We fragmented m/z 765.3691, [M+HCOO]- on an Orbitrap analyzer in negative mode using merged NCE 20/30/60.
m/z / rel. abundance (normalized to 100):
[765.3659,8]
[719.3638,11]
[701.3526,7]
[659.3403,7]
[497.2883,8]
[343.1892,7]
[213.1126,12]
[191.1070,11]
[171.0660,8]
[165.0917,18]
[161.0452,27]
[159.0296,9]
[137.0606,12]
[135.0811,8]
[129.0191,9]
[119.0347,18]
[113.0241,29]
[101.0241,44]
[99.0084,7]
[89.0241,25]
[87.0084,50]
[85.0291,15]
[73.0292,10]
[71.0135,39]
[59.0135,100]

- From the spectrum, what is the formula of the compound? C38H56O13
- Which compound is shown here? Arvenin I
- Give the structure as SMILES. CC(=O)OC(C)(C)C=CC(=O)C(C)(O)C1C(O)CC2(C)C3CC=C4C(CC(OC5OC(CO)C(O)C(O)C5O)C(=O)C4(C)C)C3(C)C(=O)CC12C
